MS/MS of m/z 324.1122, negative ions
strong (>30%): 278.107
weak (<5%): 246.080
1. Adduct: [M+HCOO]-
2. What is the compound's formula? C11H21NO5S
3. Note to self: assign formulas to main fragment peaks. 278.107 C11H20NO5S-
4. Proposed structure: COCC(C)S(=O)(=O)NC1CCC(C(=O)O)CC1
5. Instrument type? Orbitrap ID-X
6. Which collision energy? NCE 20%
